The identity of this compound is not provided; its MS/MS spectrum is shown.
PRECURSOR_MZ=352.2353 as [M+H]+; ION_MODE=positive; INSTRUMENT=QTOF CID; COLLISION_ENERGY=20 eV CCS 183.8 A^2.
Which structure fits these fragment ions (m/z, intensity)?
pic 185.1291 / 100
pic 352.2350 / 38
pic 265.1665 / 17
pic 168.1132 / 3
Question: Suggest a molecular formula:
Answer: C17H29N5O3
Question: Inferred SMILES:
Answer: Cc1noc(C2CCN(C(=O)NC(C)C(C)N3CCOCC3)CC2)n1
